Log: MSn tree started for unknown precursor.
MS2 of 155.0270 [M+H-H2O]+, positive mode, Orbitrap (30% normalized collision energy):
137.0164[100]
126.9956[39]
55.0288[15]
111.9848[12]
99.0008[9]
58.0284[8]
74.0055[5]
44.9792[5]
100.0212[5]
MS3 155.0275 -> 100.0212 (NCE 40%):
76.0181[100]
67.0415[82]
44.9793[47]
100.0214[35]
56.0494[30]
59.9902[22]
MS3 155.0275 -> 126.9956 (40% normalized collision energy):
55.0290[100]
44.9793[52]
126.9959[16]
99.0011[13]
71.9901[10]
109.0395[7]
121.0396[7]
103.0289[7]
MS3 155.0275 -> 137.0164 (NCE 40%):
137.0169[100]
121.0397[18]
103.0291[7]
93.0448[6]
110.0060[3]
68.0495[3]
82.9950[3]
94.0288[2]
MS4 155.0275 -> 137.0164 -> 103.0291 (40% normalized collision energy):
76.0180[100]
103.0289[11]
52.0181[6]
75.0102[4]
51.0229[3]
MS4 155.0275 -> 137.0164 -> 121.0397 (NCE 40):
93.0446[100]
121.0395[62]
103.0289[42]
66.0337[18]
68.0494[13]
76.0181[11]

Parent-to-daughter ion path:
C6H7N2OS+ -(C2HNO)-> C4H6NS+
C6H7N2OS+ -(C2H4)-> C4H3N2OS+
C6H7N2OS+ -(H2O)-> C6H5N2S+ -(H2S)-> C6H3N2+
FORMULA: C6H8N2O2S
NAME: 5-(ethylamino)-1,3-thiazole-4-carboxylic acid
SMILES: CCNc1scnc1C(=O)O
